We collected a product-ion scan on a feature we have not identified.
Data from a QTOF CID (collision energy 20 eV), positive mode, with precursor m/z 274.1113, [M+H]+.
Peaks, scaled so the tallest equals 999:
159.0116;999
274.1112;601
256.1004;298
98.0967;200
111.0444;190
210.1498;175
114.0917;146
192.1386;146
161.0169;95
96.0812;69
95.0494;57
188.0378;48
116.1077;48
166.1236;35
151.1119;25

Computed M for [M+H]+: 274.1113 - 1.0073 = 273.1040
10 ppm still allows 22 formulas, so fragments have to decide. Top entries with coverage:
C10H13F2N5O2 +1.1 ppm, 84%
C12H17ClFN3O -1.4 ppm, 86%
C12H19NO4S +2.0 ppm, 96%
C7H20ClN5O2S +5.1 ppm, 76%
C13H12FN5O +5.3 ppm, 73%
Result: C12H19NO4S explains the most MS/MS signal at +2.0 ppm, RDBE 4.
Identify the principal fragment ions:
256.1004 C12H18NO3S+, loss of water (H2O)
188.0378 C7H10NO3S+, loss of C5H10O
159.0116 C6H7O3S+, loss of C6H13NO
114.0917 C6H12NO+, loss of C6H8O3S
98.0967 C6H12N+, loss of C6H8O4S
96.0812 C6H10N+, loss of C6H10O4S
95.0494 C6H7O+, loss of C6H13NO3S
Fragment-to-structure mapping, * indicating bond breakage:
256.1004 *CC1CN(S(=O)(=O)c2cc(C)oc2C)CC1C
159.0116 *S(=O)(=O)c1cc(C)oc1C
114.0917 *N1CC(C)C(CO)C1
98.0967 *CC1CN(*)CC1C
Candidate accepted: Cc1cc(S(=O)(=O)N2CC(C)C(CO)C2)c(C)o1, C12H19NO4S.
